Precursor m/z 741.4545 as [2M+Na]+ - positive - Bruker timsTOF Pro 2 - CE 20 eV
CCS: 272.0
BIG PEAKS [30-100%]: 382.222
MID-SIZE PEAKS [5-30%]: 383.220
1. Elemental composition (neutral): C19H29N5O2
2. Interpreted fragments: 382.222 C19H29N5NaO2+
